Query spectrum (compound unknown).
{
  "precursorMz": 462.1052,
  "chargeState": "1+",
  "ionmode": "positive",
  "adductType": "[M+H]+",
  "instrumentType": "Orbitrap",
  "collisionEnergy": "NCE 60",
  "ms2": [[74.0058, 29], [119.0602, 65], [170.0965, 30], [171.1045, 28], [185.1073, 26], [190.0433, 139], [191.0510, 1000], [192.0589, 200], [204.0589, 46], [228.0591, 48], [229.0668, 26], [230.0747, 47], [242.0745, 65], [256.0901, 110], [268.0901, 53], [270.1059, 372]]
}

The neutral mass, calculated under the [M+H]+ assumption, is 462.1052 - 1.0073 = 461.0979 Da.
Mass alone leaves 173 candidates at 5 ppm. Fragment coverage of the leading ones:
C23H19N5O2S2 -0.2 ppm, 100%
C17H18F3N5O5S -0.3 ppm, 100%
C14H21FN9O2PS2 -0.4 ppm, 100%
C22H21ClFN3O3S +0.7 ppm, 100%
C21H13F2N9S -0.7 ppm, 100%
Same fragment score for C22H21ClFN3O3S and C23H19N5O2S2; reported formula C22H21ClFN3O3S (error +0.7 ppm, RDBE 13).
My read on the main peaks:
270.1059 C15H16N3S+, loss of C7H6ClFO3
268.0901 C15H14N3S+, loss of C7H8ClFO3
256.0901 C14H14N3S+, loss of C8H8ClFO3
242.0745 C13H12N3S+, loss of C9H10ClFO3
192.0589 C9H10N3S+, loss of C13H12ClFO3
190.0433 C9H8N3S+, loss of C13H14ClFO3
119.0602 C7H7N2+, loss of C15H15ClFNO3S
Substructures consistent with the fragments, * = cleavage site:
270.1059 *C1CCC(*)(Cc2cccc(Nc3nccs3)n2)CC1
268.0901 *C1CCC(*)(Cc2cccc(Nc3nccs3)n2)CC1
192.0589 *Cc1cccc(Nc2nccs2)n1
190.0433 *Cc1cccc(Nc2nccs2)n1
Result: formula C22H21ClFN3O3S, SMILES O=C(O)C1(Cc2cccc(Nc3nccs3)n2)CCC(Oc2cccc(Cl)c2F)CC1
Compound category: Phenol ethers
